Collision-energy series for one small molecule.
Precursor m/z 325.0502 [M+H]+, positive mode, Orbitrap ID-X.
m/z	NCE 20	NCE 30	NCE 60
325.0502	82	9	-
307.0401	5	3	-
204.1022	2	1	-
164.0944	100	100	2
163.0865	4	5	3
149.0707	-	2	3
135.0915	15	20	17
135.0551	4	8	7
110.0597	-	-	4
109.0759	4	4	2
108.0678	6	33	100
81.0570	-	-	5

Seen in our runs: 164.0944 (C9H12N2O+) tops the low-energy scan, 108.0678 (C6H8N2+) tops the high-energy scan.
{"fragments": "164.0944 C9H12N2O+; 135.0915 C8H11N2+; 108.0678 C6H8N2+", "formula": "C15H14Cl2N2O2", "smiles": "Cc1ccnc(NC(=O)C(C)Oc2ccc(Cl)cc2Cl)c1"}
